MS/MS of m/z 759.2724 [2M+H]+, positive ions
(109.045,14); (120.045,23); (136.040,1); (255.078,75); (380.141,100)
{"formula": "C21H18FN3O3", "smiles": "Cc1cc(=O)[nH]cc1C(=O)Nc1ccc(C(=O)NCc2ccc(F)cc2)cc1", "instrument": "Bruker timsTOF Pro 2", "collision_energy": "stepped 20/40/60 eV", "ccs": "265.6"}
